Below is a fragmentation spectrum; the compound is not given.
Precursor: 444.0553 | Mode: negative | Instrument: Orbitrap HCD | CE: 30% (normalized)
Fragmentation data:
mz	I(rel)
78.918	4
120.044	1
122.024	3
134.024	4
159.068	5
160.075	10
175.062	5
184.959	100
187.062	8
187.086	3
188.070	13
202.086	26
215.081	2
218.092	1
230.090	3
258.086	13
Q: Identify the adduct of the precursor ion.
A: [M-H]-
Q: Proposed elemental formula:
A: C20H20BrN3O4
Q: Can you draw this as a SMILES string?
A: C1CC1C(=O)Nc1ccc(C(=O)NNC(=O)COc2ccc(Br)cc2C)cc1
